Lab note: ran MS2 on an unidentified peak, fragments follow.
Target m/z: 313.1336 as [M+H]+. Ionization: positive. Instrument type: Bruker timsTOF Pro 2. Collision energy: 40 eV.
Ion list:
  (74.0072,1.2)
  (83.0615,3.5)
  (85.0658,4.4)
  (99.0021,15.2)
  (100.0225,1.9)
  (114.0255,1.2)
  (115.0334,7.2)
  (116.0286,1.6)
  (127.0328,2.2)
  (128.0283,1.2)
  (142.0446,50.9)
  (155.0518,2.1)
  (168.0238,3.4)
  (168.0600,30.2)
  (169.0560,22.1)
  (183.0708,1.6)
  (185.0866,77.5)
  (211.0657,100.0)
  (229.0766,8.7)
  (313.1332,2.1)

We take [M+H]+, so the intact neutral weighs 313.1336 - 1.0073 = 312.1263 Da.
Formula: C13H20N4O3S, +2.3 ppm, RDBE 6 (one of 40 candidates at 10 ppm).
So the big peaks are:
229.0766 C8H13N4O2S+, loss of C5H8O
211.0657 C8H11N4OS+, loss of C5H10O2
185.0866 C7H13N4S+, loss of C6H8O3
169.0560 C6H9N4S+, loss of C7H12O3
168.0600 C7H10N3S+, loss of C6H11NO3
142.0446 C5H8N3S+, loss of C8H13NO3
99.0021 C3H3N2S+, loss of C10H18N2O3
85.0658 C5H9O+, loss of C8H12N4O2S
83.0615 C4H7N2+, loss of C9H14N2O3S
Structural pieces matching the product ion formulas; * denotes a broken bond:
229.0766 *OC(=O)N1CCN(c2nnc(C)s2)CC1
211.0657 *C(=O)N1CCN(c2nnc(C)s2)CC1
185.0866 *N1CCN(c2nnc(C)s2)CC1
169.0560 *c1nnc(N2CCN(*)CC2)s1
Pretty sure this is Cc1nnc(N2CCN(C(=O)OCC3CCCO3)CC2)s1 - formula checks out as C13H20N4O3S.
Stereo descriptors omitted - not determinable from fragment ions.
